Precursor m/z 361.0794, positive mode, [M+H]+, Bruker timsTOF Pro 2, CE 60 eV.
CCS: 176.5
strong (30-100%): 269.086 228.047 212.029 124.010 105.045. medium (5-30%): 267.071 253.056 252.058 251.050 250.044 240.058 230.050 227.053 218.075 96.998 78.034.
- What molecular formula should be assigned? C16H16N4O2S2
- Can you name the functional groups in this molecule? aniline nitrogen, pyridine, thiophene, pyrimidine
- Inferred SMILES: c1ccc(-c2nc(NCC3CCCS3(=O)=O)c3ccsc3n2)nc1
